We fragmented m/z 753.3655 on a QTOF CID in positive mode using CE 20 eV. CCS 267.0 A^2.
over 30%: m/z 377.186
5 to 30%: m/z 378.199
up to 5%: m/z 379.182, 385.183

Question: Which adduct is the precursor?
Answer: [2M+H]+
Question: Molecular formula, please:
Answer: C23H24N2O3
